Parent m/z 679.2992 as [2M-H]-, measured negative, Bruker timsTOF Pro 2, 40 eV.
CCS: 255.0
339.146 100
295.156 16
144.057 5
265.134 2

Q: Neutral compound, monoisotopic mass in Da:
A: 340.1535
Q: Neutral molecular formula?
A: C18H20N4O3
Q: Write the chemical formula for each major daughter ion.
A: 339.146 C18H19N4O3-, 295.156 C17H19N4O-, 144.057 C8H6N3-
Q: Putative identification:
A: 1-[4-(1H-1,2,3-triazol-1-yl)benzoyl]-octahydro-1H-indole-2-carboxylic acid
Q: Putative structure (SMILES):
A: C(=O)(O)C1CC2CCCCC2N1C(=O)c1ccc(-n2ccnn2)cc1
